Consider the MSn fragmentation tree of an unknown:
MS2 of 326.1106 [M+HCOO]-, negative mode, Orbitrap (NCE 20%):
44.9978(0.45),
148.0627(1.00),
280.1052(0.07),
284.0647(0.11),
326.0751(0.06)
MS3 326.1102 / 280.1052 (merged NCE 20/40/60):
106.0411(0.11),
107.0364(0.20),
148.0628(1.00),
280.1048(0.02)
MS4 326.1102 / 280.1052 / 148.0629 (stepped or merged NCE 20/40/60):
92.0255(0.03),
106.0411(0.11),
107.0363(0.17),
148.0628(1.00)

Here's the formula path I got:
C12H16N5O6-, minus CH2O2 gives C11H14N5O4-, minus C5H8O4 gives C6H6N5-
Formula: C11H15N5O4
Class: Nucleosides, nucleotides, and analogues / Purine nucleosides
Smiles: Cc1nc(N)c2ncn(C3OC(CO)C(O)C3O)c2n1
Name: 2-Methyladenosine
